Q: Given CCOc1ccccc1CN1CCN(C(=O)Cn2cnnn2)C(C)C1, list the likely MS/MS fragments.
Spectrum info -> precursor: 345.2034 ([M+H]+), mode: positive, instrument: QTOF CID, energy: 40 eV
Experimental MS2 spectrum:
Major [above 30% of base peak]:
91.0547 [C7H7+], 135.0807 [C9H11O+]
Moderate [5-30%]:
107.0495 [C7H7O+], 107.0860 [C8H11+], 117.0704 [C9H9+]
Minor [below 5%]:
79.0547 [C6H7+], 105.0704 [C8H9+], 115.0547 [C9H7+]
CCS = 182.9
